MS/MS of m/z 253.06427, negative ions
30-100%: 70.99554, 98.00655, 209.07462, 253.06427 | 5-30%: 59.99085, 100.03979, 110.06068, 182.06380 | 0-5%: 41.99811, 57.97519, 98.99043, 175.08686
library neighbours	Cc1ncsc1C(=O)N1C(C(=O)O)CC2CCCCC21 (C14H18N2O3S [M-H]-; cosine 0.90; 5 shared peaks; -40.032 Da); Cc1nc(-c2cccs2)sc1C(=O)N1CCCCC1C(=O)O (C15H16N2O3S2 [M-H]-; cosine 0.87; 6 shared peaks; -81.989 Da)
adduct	[M-H]-
candidate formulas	C6H15ClN6OS (-0.4 ppm), C8H12F2N2O5 (+0.5 ppm), C9H16FO5P (-1.5 ppm), C13H15ClO3 (+2.3 ppm), C11H14N2O3S (-3.8 ppm); 13 CHNOPSFCl formulas within 5 ppm
formula	C11H14N2O3S
fragments	209.07462 C10H13N2OS-, 182.06380 C9H12NOS-, 98.00655 C4H4NS-
neutral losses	CO2 (carbon dioxide) to 209.07462
diagnostic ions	41.99811 = cyanate
smiles	Cc1ncsc1C(=O)N1CCCCC1C(=O)O
instrument	Orbitrap ID-X
collision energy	stepped or merged NCE 20/30/60
